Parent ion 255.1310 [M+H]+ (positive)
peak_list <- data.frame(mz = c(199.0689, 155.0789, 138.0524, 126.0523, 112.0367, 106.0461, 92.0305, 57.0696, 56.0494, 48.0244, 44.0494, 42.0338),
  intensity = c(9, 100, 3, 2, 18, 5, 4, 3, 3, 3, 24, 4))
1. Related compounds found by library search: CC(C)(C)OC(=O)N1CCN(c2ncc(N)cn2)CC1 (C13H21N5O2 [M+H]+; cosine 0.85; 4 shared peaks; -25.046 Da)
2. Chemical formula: C10H17F3N2O2
3. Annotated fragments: 199.0689 C6H10F3N2O2+, 155.0789 C5H10F3N2+, 112.0367 C3H5F3N+, 106.0461 C4H6F2N+, 44.0494 C2H6N+
4. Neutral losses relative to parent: C4H8 (butene) to 199.0689, C5H8O2 (a Boc group, as isobutene + CO2) to 155.0789
5. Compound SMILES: CC(C)(C)OC(=O)N1CCNC(C(F)(F)F)C1
6. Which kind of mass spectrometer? Orbitrap ID-X, MSn scans merged into one pseudo-MS2
7. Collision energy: merged NCE 20/30/40/60
